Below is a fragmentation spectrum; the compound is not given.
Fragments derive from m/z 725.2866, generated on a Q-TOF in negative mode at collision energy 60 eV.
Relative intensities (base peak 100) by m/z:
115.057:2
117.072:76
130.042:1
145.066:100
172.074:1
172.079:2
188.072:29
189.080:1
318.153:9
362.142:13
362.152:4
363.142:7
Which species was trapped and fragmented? [2M-H]-. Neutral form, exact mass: 363.1471. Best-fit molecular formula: C22H21NO4. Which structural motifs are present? carboxylic acid, amide, benzene ring, pyrrolidine, furan. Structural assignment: Cc1cc2cc(C(=O)N3CC(C(=O)O)C(c4ccccc4)C3)oc2cc1C.
